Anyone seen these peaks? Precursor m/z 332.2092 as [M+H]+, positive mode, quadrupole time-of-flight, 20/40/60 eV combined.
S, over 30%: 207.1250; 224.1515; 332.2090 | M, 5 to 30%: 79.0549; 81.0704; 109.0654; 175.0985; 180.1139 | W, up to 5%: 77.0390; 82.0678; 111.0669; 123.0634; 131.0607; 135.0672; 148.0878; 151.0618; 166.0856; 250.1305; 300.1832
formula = C17H25N5O2
smiles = COC1CC(CNC(=O)C=C2CCCC2)N(c2cc(N)ncn2)C1
